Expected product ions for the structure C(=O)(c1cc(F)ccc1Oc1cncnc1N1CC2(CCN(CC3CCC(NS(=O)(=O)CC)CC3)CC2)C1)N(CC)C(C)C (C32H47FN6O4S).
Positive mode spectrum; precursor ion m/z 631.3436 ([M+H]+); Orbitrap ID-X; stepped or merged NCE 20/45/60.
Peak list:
544.241:17,341.142:17 C18H18FN4O2+,190.030:18,124.112:17 C8H14N+,110.096:100 C7H12N+
96.081:24 C6H10N+,95.085:78 C7H11+,67.054:28 C5H7+
